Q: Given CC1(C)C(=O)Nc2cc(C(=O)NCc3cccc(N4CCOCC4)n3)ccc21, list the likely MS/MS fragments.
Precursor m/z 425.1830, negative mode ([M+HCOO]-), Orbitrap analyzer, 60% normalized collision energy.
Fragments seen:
[44.9977, 82]|[121.0402, 27]|[145.0527, 27]|[149.0350, 30]|[160.0762, 49] = C10H10NO-|[310.1191, 55] = C17H16N3O3-|[364.1538, 100]|[379.1771, 77] = C21H23N4O3-
